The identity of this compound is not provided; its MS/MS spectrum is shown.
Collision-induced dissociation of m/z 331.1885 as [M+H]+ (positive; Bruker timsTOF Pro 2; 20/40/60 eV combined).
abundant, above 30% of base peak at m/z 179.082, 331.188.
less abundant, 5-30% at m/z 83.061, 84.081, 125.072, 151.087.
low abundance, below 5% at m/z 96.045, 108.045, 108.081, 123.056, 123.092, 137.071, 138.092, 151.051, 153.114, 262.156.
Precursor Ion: C16H23N6O2+
Diagnostic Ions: 84.081 = tetrahydropyridinium (piperidine type)
Formula: C16H22N6O2
Groups: amide, piperidine
Smiles: O=C(CCCc1nc(C2CC2)no1)N1CCCC(n2cncn2)C1
